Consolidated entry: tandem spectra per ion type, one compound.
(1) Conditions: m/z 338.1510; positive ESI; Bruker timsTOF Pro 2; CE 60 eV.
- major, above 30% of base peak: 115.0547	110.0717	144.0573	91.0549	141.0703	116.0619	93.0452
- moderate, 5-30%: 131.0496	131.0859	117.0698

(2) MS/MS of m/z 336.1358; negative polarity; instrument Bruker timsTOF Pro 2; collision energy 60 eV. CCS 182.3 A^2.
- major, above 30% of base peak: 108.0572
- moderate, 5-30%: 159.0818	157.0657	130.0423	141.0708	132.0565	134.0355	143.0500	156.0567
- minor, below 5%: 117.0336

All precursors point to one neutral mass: 337.1437 from 338.1510 as [M+H]+; 337.1431 from 336.1358 as [M-H]-.
FORMULA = C19H19N3O3
FRAGMENTS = from the [M+H]+ precursor, 144.0573 C8H6N3+; 141.0703 C11H9+; 115.0547 C9H7+; 110.0717 C5H8N3+; 91.0549 C7H7+
NAME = (3'R,4S)-N-(3-acetamidopyridin-2-yl)-2,3-dihydrospiro[1-benzopyran-4,1'-cyclopropane]-3'-carboxamide
SMILES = CC(=O)Nc1cccnc1NC(=O)C1CC12CCOc1ccccc12
